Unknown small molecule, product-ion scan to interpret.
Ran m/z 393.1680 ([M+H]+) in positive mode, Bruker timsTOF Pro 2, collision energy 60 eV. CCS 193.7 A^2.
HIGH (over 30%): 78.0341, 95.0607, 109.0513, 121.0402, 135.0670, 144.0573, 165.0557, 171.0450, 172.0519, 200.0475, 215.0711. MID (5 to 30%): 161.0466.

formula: C20H20N6O3
smiles: COc1ccc(C2C(C(=O)Nc3ccccn3)=C(C)Nc3ncnn32)cc1OC
name: 7-(3,4-dimethoxyphenyl)-5-methyl-N-(pyridin-2-yl)-4H,7H-[1,2,4]triazolo[1,5-a]pyrimidine-6-carboxamide
